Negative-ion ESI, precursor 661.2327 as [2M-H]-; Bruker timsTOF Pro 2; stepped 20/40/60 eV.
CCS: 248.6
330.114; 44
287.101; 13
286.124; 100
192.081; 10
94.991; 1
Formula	C13H21N3O5S
Fragments	192.081 C6H14N3O2S-
Rdbe	5
Smiles	NS(=O)(=O)NCC1CCCN(C(=O)C2(C(=O)O)CC=CC2)C1
